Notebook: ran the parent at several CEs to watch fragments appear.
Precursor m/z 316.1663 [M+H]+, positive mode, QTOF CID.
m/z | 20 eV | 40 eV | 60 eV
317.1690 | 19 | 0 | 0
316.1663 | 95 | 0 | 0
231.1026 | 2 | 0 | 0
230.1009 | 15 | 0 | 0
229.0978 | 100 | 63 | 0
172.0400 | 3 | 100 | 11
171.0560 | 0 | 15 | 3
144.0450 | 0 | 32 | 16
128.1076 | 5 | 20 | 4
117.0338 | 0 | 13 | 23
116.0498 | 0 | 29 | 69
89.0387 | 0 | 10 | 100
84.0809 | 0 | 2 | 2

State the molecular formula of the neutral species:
C17H21N3O3
Name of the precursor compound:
N-[1-(morpholin-4-yl)propan-2-yl]-4-phenyl-1,3-oxazole-5-carboxamide
SMILES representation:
CC(CN1CCOCC1)NC(=O)c1ocnc1-c1ccccc1
